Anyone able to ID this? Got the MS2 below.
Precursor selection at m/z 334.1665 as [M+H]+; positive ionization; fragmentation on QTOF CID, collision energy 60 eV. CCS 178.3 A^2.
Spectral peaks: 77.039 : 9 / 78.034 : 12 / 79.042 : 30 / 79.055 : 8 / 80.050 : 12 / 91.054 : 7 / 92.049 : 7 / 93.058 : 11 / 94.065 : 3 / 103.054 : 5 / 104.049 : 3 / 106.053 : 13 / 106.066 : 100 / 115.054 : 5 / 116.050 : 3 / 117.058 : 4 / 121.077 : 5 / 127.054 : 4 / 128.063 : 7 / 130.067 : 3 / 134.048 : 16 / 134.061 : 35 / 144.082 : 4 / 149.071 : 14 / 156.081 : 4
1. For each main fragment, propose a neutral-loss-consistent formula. 149.071 C8H9N2O+, 134.061 C8H8NO+, 106.066 C7H8N+, 93.058 C6H7N+, 80.050 C5H6N+, 79.042 C5H5N+, 78.034 C5H4N+, 77.039 C6H5+
2. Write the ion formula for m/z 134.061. C8H8NO+
3. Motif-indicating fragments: 77.039 = phenyl
4. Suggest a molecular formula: C19H19N5O
5. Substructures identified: amide, benzene ring, pyridine
6. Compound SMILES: O=C(CCc1cccnc1)N1CC(n2cc(-c3ccccc3)nn2)C1
